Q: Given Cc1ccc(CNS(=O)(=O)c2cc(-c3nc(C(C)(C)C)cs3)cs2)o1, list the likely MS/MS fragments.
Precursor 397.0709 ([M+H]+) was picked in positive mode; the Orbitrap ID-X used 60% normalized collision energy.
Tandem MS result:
303.0290 999
288.0057 356
208.0250 300
222.0407 194
286.9978 188
224.0562 169
95.0490 146
223.0486 115
181.0015 65
272.9823 40
207.0171 39
